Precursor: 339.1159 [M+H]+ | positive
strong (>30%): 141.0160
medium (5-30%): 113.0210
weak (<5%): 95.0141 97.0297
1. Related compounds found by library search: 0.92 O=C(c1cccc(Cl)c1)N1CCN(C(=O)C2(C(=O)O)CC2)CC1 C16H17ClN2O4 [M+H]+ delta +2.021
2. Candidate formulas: C16H16F2N2O4 (+2.4 ppm), C11H16F6N2O3 (+6.2 ppm), C14H24ClFN2S2 (+9.7 ppm); 82 CHNOPSFCl formulas within 10 ppm
3. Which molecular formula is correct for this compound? C16H16F2N2O4
4. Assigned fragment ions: 141.0160 C7H3F2O+; 113.0210 C6H3F2+
5. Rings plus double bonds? 9
6. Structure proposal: O=C(c1c(F)cccc1F)N1CCN(C(=O)C2(C(=O)O)CC2)CC1
7. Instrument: Bruker timsTOF Pro 2
8. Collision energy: 60 eV
9. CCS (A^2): 173.7
